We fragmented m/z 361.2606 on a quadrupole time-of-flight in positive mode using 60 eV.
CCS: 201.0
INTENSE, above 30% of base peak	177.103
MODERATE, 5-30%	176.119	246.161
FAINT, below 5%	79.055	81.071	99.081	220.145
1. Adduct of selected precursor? [M+H]+
2. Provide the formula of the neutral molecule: C20H32N4O2
3. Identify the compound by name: 1-(3-cyclohexyl-1H-pyrazole-5-carbonyl)-4-[(oxan-4-yl)methyl]piperazine
4. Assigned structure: O=C(c1cc(C2CCCCC2)n[nH]1)N1CCN(CC2CCOCC2)CC1
